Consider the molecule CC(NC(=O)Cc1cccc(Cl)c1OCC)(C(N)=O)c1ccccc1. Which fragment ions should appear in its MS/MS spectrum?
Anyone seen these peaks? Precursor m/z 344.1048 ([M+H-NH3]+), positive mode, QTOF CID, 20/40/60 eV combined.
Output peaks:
|m/e|RelativeIntensity|
|-----|-----|
|77.039|0.04|
|113.015|0.04|
|120.081|1.00|
|141.011|0.12|
|169.005|0.11|
|316.110|0.02|
